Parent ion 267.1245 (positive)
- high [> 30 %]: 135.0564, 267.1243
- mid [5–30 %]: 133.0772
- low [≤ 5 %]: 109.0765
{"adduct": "[M+H]+", "formula": "C15H14N4O", "fragments": "135.0564 C7H7N2O+; 133.0772 C8H9N2+", "smiles": "Cc1ncccc1NC(=O)Cc1c[nH]c2ncccc12", "instrument": "Bruker timsTOF Pro 2", "collision_energy": "20 eV", "ccs": "162.3"}
